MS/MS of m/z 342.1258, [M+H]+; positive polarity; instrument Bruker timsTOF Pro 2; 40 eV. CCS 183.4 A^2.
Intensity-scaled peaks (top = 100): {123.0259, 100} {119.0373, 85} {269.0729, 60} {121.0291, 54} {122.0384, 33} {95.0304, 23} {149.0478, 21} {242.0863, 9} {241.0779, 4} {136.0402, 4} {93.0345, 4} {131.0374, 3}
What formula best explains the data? C18H16FN3O3. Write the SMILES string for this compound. CC(C)Oc1ccc(-c2nonc2NC(=O)c2ccc(F)cc2)cc1. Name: 4-fluoro-N-{4-[4-(propan-2-yloxy)phenyl]-1,2,5-oxadiazol-3-yl}benzamide.
